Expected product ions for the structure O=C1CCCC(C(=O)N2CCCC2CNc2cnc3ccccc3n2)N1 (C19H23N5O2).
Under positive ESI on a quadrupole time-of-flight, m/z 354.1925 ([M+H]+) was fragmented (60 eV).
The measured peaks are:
#M/Z|Height %
129.045|100
158.072|87
212.119|44
184.087|40
98.060|31
131.061|25
102.034|20
170.072|16
183.083|10
70.065|7
146.072|6
157.076|6
84.081|5
143.061|4
67.054|4
195.092|4
201.066|3
202.074|3
145.074|3
198.103|3
